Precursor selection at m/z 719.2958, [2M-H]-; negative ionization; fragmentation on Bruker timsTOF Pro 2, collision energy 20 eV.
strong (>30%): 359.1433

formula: C19H24N2O3S
fragments: 359.1433 C19H23N2O3S-
